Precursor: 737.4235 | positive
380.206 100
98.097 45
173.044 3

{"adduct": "[2M+Na]+", "formula": "C19H27N5O2", "groups": "amide; pyrazole", "smiles": "Cn1cc(-c2nc(C3CCCCCN3C(=O)C3CCCCC3)no2)cn1", "instrument": "Bruker timsTOF Pro 2", "collision_energy": "60 eV", "ccs": "278.0"}
